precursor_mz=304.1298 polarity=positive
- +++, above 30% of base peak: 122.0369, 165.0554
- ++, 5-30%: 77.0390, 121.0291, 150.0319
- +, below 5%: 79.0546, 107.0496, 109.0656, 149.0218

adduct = [M+H]+
candidate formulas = C15H17N3O4 (+2.0 ppm), C13H22FN3S2 (-4.6 ppm), C16H18FN3S (+6.5 ppm), C11H23ClFNO5 (-7.8 ppm), C9H22ClN3O6 (+9.3 ppm); 37 CHNOPSFCl formulas within 10 ppm
formula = C15H17N3O4
precursor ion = C15H18N3O4+
fragments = 165.0554 C9H9O3+, 121.0291 C7H5O2+, 77.0390 C6H5+
name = N-[(3-cyclopropyl-1,2,4-oxadiazol-5-yl)methyl]-2,3-dimethoxybenzamide
smiles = COc1cccc(C(=O)NCc2nc(C3CC3)no2)c1OC
instrument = Bruker timsTOF Pro 2
collision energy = 40 eV
ccs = 171.3
